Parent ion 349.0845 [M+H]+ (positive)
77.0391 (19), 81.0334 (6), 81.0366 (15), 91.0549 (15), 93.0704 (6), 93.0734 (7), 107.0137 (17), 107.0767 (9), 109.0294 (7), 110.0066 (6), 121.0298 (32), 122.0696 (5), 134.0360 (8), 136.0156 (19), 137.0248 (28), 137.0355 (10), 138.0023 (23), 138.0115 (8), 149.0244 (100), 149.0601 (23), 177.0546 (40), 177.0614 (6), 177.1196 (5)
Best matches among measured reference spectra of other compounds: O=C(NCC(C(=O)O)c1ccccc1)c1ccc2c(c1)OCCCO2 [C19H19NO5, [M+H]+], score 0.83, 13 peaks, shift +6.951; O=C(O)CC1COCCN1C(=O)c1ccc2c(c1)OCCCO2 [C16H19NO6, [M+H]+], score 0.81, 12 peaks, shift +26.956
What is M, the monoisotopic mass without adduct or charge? 348.0780
Formula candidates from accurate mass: C11H17ClN6O3S (+0.2 ppm), C16H16N2O5S (-2.2 ppm), C14H15F3N2O3S (+4.8 ppm), C13H26Cl2O2S2 (+6.0 ppm); 113 CHNOPSFCl formulas within 10 ppm
Deduce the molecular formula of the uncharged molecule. C16H16N2O5S
Functional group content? carboxylic acid; amide; benzene ring; thiazole
Structure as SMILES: c1(CCNC(=O)c2ccc3c(c2)OCCCO3)nc(C(=O)O)cs1
Which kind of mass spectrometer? Bruker timsTOF Pro 2
Energy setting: 60 eV
Collision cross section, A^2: 252.2
